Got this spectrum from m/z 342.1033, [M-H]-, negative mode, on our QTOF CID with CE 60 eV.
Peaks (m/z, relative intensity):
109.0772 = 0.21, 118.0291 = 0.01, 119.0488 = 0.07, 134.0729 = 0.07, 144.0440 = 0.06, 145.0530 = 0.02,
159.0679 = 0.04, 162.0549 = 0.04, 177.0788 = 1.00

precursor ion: C16H16N5O2S-
formula: C16H17N5O2S
rdbe: 11
smiles: COc1ccc(-c2nsc(NC(=O)c3c(C)nn(C)c3C)n2)cc1
